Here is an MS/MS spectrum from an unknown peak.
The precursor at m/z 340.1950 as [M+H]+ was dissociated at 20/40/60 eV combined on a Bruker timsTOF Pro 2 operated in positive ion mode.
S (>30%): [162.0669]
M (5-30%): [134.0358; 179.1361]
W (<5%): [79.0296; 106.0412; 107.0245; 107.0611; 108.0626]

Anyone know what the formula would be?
C16H23F2N5O
Title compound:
N-(2-cyclopropylpyrimidin-5-yl)-4-(2,2-difluoroethyl)-3-ethylpiperazine-1-carboxamide
Please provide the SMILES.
C1(CC)CN(C(=O)Nc2cnc(C3CC3)nc2)CCN1CC(F)F
